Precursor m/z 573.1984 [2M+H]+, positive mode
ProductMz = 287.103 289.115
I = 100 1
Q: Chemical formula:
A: C15H14N2O4
Q: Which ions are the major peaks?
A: 287.103 C15H15N2O4+
Q: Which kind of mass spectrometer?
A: Bruker timsTOF Pro 2
Q: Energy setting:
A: 20 eV
Q: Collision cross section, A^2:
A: 230.1
